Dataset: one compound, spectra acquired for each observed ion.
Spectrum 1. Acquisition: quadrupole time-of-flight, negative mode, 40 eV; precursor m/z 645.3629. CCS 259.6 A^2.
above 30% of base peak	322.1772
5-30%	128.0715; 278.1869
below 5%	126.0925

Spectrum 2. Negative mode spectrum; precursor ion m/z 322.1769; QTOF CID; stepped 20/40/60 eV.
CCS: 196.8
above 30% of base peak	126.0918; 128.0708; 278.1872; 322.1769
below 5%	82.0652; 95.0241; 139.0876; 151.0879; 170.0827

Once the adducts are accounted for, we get 323.1851 from 645.3629 as [2M-H]-; 323.1842 from 322.1769 as [M-H]-.
{"formula": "C16H25N3O4", "fragments": "from the [2M-H]- precursor, 322.1772 C16H24N3O4-; 278.1869 C15H24N3O2-; 128.0715 C6H10NO2-; 126.0925 C7H12NO-", "smiles": "CC(C)(C)c1noc(CCCC(=O)N2CCCC2CC(=O)O)n1", "name": "2-{1-[4-(3-tert-butyl-1,2,4-oxadiazol-5-yl)butanoyl]pyrrolidin-2-yl}acetic acid"}
